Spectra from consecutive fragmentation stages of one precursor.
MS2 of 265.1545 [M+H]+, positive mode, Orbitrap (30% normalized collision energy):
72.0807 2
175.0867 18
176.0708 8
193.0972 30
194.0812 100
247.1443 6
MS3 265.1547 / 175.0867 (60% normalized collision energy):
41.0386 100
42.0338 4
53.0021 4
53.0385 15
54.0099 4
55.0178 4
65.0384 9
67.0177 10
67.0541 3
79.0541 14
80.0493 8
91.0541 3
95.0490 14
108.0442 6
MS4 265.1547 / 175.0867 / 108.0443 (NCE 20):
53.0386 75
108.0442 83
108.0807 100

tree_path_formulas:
C14H21N2O3+, minus C4H10O2 gives C10H11N2O+, minus C4H5N gives C6H6NO+
Top-ranked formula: C14H20N2O3. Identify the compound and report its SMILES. C1CC1n1cc(C(=O)NC(C)(C)CO)c(=O)cc1C.
